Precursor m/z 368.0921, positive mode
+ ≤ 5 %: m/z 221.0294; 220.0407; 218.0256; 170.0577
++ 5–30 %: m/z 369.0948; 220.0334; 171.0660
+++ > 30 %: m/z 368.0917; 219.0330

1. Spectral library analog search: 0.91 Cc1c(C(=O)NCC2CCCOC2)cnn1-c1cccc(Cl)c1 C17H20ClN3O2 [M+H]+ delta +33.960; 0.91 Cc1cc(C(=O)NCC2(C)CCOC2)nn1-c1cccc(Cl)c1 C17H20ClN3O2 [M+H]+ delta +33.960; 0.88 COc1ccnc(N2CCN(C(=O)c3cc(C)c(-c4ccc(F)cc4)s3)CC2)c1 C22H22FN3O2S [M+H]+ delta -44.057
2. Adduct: [M+Na]+
3. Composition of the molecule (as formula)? C18H19NO4S
4. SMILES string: Cc1ccc(NC(=O)CS(=O)Cc2cccc3c2OCCO3)cc1
5. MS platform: Bruker timsTOF Pro 2
6. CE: 20/40/60 eV combined
7. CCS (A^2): 188.0
